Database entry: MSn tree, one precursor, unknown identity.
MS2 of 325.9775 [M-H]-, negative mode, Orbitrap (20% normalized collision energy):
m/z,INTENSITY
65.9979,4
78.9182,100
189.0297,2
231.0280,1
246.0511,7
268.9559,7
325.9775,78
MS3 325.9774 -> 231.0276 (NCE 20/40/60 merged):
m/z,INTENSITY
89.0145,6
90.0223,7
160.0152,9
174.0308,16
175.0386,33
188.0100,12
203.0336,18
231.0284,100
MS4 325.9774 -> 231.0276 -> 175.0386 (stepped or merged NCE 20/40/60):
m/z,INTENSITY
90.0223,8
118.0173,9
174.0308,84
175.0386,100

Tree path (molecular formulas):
C11H9BrN3O4- -(CH4Br)-> C10H5N3O4- -(C2O2)-> C8H5N3O2-
- Composition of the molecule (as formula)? C11H10BrN3O4
- Annotated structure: Cn1c(NC(=O)c2ccc(Br)o2)cc(=O)n(C)c1=O
- What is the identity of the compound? 5-bromo-N-(1,3-dimethyl-2,6-dioxo-1,2,3,6-tetrahydro-4-pyrimidinyl)-2-furamide
